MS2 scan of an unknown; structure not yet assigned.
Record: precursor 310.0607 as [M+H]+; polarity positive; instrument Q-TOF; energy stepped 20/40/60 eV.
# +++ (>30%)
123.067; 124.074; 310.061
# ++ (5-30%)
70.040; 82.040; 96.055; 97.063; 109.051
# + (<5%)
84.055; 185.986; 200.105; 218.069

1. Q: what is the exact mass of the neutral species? 309.0532
2. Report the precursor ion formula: C11H12N5O4S+
3. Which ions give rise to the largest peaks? 123.067 C5H7N4+, 109.051 C4H5N4+, 96.055 C4H6N3+
4. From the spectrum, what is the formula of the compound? C11H11N5O4S
5. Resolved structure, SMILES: O=[N+]([O-])c1ccccc1S(=O)(=O)N1CCCn2ncnc21
